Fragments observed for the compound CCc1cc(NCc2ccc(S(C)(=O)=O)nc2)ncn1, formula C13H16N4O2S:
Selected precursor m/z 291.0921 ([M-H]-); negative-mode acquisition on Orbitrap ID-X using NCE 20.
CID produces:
- Low abundance (below 5%): 92.0503, 227.1304
- Less abundant (5-30%): 78.9857, 156.0123
- Abundant (above 30% of base peak): 291.0921
